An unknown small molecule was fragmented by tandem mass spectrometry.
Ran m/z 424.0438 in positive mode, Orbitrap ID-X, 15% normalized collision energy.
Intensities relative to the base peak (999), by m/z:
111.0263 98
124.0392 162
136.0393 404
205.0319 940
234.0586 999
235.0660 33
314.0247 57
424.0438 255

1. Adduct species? [M+H]+
2. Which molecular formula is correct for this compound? C19H18ClNO4S2
3. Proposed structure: O=C(NCCc1cccs1)c1ccc(CS(=O)(=O)Cc2ccccc2Cl)o1
